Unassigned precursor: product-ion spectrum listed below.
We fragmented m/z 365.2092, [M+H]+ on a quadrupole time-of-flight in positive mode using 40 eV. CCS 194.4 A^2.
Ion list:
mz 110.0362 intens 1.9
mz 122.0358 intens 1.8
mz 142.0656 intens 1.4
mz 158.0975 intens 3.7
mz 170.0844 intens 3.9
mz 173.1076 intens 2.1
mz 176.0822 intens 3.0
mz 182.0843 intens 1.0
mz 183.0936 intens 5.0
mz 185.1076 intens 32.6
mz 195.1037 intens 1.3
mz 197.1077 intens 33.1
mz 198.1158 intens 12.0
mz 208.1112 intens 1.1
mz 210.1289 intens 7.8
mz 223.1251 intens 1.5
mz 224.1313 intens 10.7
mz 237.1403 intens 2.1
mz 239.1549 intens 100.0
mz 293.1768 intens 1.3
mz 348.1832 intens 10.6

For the [M+H]+ case the neutral comes to 365.2092 - 1.0073 = 364.2019 Da.
Mass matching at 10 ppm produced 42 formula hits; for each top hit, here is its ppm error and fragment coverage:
C17H25FN6O2 -1.0 ppm, 100%
C20H24N6O +2.1 ppm, 99%
C18H29N4O2P -2.4 ppm, 99%
C12H28N8O3S +3.9 ppm, 93%
Result: C20H24N6O (+2.1 ppm, RDBE 12). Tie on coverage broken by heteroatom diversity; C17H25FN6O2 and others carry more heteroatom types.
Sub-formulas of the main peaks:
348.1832 C20H22N5O+, loss of ammonia (H3N)
239.1549 C16H19N2+, loss of C4H6N4O
224.1313 C15H16N2+, loss of C5H9N4O
210.1289 C15H16N+, loss of C5H9N5O
198.1158 C13H14N2+, loss of C7H11N4O
197.1077 C13H13N2+, loss of C7H12N4O
185.1076 C12H13N2+, loss of C8H12N4O
183.0936 C12H11N2+, loss of C8H14N4O
170.0844 C11H10N2+, loss of C9H15N4O
Matched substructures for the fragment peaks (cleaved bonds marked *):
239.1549 *C1CCN(c2c(C)cnc3c(C)cccc23)CC1
170.0844 *N(*)c1c(C)cnc2c(C)cccc12
We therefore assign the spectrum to Cc1cnc2c(C)cccc2c1N1CCC(n2cnc(C(N)=O)c2N)CC1, a compound of formula C20H24N6O.
